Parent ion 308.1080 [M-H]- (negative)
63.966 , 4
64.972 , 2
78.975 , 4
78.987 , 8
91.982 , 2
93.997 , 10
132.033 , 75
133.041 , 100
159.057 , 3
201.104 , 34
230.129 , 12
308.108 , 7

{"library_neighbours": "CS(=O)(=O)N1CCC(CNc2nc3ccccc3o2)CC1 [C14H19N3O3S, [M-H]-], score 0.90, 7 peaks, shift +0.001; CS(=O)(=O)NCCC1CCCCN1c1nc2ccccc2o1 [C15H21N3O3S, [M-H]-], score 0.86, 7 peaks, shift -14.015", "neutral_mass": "309.1147", "formula": "C14H19N3O3S", "fragments": "230.129 C13H16N3O-, 201.104 C12H13N2O-, 133.041 C7H5N2O-, 132.033 C7H4N2O-, 93.997 CH4NO2S-", "rdbe": "7", "smiles": "CS(=O)(=O)NCC1CCCN(c2nc3ccccc3o2)C1", "name": "N-{[1-(1,3-benzoxazol-2-yl)piperidin-3-yl]methyl}methanesulfonamide", "instrument": "Bruker timsTOF Pro 2", "collision_energy": "40 eV", "ccs": "180.4"}
